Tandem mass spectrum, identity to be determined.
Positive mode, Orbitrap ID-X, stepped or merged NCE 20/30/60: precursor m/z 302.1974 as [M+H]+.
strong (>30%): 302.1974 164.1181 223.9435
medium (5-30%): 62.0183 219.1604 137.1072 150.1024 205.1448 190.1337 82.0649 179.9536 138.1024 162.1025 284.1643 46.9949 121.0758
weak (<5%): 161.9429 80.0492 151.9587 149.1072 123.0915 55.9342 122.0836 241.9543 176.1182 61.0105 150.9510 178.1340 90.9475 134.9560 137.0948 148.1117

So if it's [M+H]+, the molecule itself is 302.1974 - 1.0073 = 301.1901 Da.
Against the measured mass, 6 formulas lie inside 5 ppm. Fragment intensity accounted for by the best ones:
C16H23N5O -0.5 ppm, 60%
C8H25ClFN9 -1.4 ppm, 23%
C13H24FN5O2 -4.2 ppm, 45%
Fragment-based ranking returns C16H23N5O; error = -0.5 ppm, RDBE = 8.
Fragment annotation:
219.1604 C12H19N4+, loss of C4H5NO
205.1448 C11H17N4+, loss of C5H7NO
164.1181 C9H14N3+, loss of C7H10N2O
150.1024 C8H12N3+, loss of C8H12N2O
137.1072 C8H13N2+, loss of C8H11N3O
Candidate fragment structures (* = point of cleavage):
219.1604 *CN1CCN(c2nc(C)nc(C)c2C)CC1
205.1448 *N1CCN(c2nc(C)nc(C)c2C)CC1
The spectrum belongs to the C16H23N5O compound N1(c2nc(C)nc(C)c2C)CCN(Cc2cc(C)on2)CC1.
Remember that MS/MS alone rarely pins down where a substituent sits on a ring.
